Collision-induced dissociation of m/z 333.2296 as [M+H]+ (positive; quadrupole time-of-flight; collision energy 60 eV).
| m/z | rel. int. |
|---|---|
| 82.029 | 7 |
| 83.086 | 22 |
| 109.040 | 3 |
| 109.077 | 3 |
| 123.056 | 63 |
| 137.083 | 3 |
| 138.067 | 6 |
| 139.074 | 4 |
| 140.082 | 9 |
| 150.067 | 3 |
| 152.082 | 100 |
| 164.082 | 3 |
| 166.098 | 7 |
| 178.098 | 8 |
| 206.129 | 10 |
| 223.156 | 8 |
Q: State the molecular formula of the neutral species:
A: C18H28N4O2
Q: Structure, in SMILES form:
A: C1CCCC(C(=O)NC2CCN(c3cc(C)nc(OC)n3)CC2)C1
